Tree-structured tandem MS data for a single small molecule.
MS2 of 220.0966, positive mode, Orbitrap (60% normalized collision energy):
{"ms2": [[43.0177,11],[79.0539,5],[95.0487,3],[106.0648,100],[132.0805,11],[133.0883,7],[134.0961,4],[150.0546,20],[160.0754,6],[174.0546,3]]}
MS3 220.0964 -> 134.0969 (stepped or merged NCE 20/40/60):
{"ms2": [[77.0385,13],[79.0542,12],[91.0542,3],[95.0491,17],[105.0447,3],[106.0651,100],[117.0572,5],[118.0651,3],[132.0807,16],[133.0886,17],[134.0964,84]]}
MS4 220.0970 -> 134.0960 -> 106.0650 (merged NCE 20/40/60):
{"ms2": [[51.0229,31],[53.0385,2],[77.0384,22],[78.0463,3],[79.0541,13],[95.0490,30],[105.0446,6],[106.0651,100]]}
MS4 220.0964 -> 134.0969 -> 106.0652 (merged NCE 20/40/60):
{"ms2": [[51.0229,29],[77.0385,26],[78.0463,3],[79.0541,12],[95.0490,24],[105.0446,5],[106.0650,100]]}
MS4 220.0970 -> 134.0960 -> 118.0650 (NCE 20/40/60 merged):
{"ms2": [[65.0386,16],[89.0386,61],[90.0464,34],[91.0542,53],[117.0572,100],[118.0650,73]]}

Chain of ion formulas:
C12H14NO3+ -(C3H2O3)-> C9H12N+ -(C2H4)-> C7H8N+
C12H14NO3+ -(C3H2O3)-> C9H12N+ -(C2H4)-> C7H8N+
C12H14NO3+ -(C3H2O3)-> C9H12N+ -(CH4)-> C8H8N+
Determine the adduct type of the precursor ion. [M+H]+. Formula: C12H13NO3. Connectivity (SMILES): CC(=O)N1CCCc2cc(C(=O)O)ccc21.
